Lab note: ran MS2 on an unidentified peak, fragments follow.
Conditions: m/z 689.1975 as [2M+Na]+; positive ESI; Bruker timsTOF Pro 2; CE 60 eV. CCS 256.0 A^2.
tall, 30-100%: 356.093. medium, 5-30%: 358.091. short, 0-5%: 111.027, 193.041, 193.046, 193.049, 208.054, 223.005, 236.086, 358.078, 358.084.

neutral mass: 333.1035
fragments: 356.093 C17H19NNaO4S+
formula: C17H19NO4S
smiles: C1COc2cc(C(=O)N(C)Cc3sccc3C)cc(OC)c2O1
